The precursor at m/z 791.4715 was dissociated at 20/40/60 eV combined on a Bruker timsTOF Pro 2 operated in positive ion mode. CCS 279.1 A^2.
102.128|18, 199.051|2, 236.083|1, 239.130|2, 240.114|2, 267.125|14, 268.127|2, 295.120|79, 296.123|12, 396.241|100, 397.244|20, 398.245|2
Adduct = [2M+H]+
Formula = C22H29N5O2
Fragments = 396.241 C22H30N5O2+; 295.120 C16H15N4O2+; 267.125 C15H15N4O+; 102.128 C6H16N+
Smiles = CCCN(C(=O)c1ccccc1NCc1cc(-c2cnn(C)c2C)no1)C(C)C
